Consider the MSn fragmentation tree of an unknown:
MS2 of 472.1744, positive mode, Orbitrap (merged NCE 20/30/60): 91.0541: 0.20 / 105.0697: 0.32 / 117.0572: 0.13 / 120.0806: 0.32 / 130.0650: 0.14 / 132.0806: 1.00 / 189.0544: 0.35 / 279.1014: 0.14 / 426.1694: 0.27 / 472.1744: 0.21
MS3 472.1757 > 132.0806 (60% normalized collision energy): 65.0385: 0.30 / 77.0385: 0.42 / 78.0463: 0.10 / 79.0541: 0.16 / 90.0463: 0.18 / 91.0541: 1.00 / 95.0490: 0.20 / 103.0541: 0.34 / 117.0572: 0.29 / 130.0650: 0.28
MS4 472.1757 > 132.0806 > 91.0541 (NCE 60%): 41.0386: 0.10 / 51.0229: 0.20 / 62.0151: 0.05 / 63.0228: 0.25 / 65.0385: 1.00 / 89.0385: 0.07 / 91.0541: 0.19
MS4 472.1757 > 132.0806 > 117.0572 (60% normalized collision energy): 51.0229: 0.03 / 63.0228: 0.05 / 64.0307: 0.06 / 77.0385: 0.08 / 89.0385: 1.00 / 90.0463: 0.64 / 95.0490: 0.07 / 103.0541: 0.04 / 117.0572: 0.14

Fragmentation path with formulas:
C28H26NO6+ -(C19H16O6)-> C9H10N+ -(C2H3N)-> C7H7+
C28H26NO6+ -(C19H16O6)-> C9H10N+ -(CH3)-> C8H7N+
Question: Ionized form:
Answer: [M+H]+
Question: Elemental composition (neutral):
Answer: C28H25NO6
Question: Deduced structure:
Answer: Cc1c(Cc2ccccc2)c(=O)oc2cc(OCC(=O)NC(Cc3ccccc3)C(=O)O)ccc12
